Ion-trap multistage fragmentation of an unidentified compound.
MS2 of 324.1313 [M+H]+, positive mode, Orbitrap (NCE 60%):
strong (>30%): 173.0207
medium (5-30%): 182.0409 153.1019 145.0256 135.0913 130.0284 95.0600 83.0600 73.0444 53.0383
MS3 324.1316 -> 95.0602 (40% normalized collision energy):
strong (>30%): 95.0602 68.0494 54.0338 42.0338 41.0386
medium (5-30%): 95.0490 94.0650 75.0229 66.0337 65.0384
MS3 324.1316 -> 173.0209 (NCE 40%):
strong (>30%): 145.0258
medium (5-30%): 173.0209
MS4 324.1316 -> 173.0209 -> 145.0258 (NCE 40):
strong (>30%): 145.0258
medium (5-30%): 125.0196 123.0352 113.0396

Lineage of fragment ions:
C16H17F3N3O+ -(C11H10F3NO)-> C5H7N2+
C16H17F3N3O+ -(C8H13N3)-> C8H4F3O+ -(CO)-> C7H4F3+
FORMULA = C16H16F3N3O
SMILES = Cc1cnn(CC2CN(C(=O)c3ccccc3C(F)(F)F)C2)c1
